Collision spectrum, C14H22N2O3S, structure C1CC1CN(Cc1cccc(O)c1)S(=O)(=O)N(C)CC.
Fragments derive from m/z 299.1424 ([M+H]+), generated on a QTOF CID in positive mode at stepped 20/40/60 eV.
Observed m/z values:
{"ms2": [[77.039, 19.4], [79.055, 6.1], [107.050, 100.0], [122.028, 2.6], [133.063, 2.4], [134.061, 2.3], [161.097, 8.8], [176.107, 3.8], [198.022, 2.2], [245.096, 3.5], [257.096, 3.3], [299.142, 3.4]]}
